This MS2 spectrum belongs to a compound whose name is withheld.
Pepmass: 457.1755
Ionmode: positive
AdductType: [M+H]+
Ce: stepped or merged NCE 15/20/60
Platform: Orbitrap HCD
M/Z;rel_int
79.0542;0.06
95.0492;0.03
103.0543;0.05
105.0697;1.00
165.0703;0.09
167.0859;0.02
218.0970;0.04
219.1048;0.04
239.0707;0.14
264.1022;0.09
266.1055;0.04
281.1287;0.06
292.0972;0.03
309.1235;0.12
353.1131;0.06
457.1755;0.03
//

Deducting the [M+H]+ adduct from the precursor gives 457.1755 - 1.0073 = 456.1682 Da.
At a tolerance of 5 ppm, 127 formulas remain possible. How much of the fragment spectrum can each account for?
C27H24N2O5 -0.7 ppm, 100%
C22H25ClN6O3 +1.2 ppm, 100%
C21H25N6O4P +1.6 ppm, 100%
Rather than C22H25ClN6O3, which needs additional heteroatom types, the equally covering C27H24N2O5 is selected (-0.7 ppm, RDBE 17).
Interpreting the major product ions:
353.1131 C19H17N2O5+, loss of C8H8
309.1235 C18H17N2O3+, loss of C9H8O2
281.1287 C17H17N2O2+, loss of C10H8O3
264.1022 C17H14NO2+, loss of C10H11NO3
165.0703 C13H9+, loss of C14H16N2O5
105.0697 C8H9+, loss of C19H16N2O5
79.0542 C6H7+, loss of C21H18N2O5
For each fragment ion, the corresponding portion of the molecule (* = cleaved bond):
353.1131 *OC(=O)Nc1c(C)noc1-c1ccc(-c2ccc(CC(=O)O)cc2)cc1
309.1235 *Nc1c(C)noc1-c1ccc(-c2ccc(CC(=O)O)cc2)cc1
165.0703 *Cc1ccc(-c2ccc(*)cc2)cc1
105.0697 *C(C)c1ccccc1
How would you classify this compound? Biphenyls and derivatives
It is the C27H24N2O5 compound drawn as Cc1noc(-c2ccc(-c3ccc(CC(=O)O)cc3)cc2)c1NC(=O)OC(C)c1ccccc1.
